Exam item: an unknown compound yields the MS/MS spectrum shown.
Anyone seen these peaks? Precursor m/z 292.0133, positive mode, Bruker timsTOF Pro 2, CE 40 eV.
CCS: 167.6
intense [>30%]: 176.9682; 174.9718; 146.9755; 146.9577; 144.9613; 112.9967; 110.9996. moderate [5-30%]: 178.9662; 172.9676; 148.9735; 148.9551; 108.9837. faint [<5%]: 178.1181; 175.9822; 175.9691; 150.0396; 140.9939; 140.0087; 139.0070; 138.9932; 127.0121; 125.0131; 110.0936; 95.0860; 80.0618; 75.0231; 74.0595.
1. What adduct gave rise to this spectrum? [M+H]+
2. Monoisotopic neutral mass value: 291.0065
3. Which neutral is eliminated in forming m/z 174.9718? C4H7NO3
4. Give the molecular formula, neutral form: C11H11Cl2NO4
5. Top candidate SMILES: C(Oc1cc(Cl)cc(Cl)c1)C(=O)NC(C)C(=O)O
6. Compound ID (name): (2R)-2-[2-(3,5-dichlorophenoxy)acetamido]propanoic acid
